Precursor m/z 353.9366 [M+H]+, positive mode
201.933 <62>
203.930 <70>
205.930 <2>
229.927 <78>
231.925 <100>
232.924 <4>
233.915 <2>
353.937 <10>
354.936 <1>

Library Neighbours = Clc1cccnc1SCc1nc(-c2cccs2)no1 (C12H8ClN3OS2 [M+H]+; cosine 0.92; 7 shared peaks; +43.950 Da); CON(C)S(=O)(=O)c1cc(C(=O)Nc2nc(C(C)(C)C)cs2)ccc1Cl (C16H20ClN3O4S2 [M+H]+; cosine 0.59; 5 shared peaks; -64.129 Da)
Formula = C12H8BrN3OS2
Fragments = 201.933 C6H5BrNS+
Groups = thioether; pyridine; thiophene; aryl bromide
Smiles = Brc1ccc(SCc2nc(-c3cccs3)no2)nc1
Name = 5-bromo-2-({[3-(thiophen-2-yl)-1,2,4-oxadiazol-5-yl]methyl}sulfanyl)pyridine
Instrument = Bruker timsTOF Pro 2
Collision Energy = 20 eV
Ccs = 165.8
